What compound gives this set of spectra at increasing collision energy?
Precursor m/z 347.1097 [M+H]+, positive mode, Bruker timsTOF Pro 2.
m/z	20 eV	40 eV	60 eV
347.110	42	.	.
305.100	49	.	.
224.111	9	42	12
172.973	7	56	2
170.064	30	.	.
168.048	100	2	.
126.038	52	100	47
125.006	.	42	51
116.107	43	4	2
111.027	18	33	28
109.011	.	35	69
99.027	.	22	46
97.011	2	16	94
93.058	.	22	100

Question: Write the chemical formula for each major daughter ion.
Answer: 305.100 C12H21N2O3S2+; 172.973 C6H5O2S2+; 170.064 C8H12NOS+; 168.048 C8H10NOS+; 126.038 C6H8NS+; 116.107 C6H14NO+; 111.027 C6H7S+; 109.011 C6H5S+
Question: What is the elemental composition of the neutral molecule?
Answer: C14H22N2O4S2
Question: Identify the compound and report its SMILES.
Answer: CC(=O)NCCc1ccc(S(=O)(=O)N2CC(C)C(CO)C2)s1
